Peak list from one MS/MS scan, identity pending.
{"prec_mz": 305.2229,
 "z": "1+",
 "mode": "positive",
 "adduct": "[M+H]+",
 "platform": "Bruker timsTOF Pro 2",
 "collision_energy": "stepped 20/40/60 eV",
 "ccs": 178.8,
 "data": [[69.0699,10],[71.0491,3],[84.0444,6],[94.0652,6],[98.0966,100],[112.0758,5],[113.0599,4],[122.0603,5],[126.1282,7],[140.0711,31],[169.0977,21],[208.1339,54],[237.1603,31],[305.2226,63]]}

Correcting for [M+H]+, the parent compound comes out at 305.2229 - 1.0073 = 304.2156 Da.
Neutral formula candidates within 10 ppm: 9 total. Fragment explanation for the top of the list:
C11H28N8S -0.5 ppm, 92%
C18H28N2O2 +1.8 ppm, 100%
C15H29FN2O3 -2.0 ppm, 48%
C13H29ClN6 +4.6 ppm, 80%
Formula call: C18H28N2O2 | +1.8 ppm | RDBE 6
Diagnostic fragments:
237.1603 C13H21N2O2+, loss of C5H8
208.1339 C12H18NO2+, loss of C6H11N
169.0977 C8H13N2O2+, loss of C10H16
140.0711 C7H10NO2+, loss of C11H19N
126.1282 C8H16N+, loss of C10H13NO2
98.0966 C6H12N+, loss of C12H17NO2
69.0699 C5H9+, loss of C13H20N2O2
Compound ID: N,1-dicyclopentyl-5-oxo-N-(prop-2-en-1-yl)pyrrolidine-3-carboxamide; molecular formula C18H28N2O2; SMILES C=CCN(C(=O)C1CC(=O)N(C2CCCC2)C1)C1CCCC1
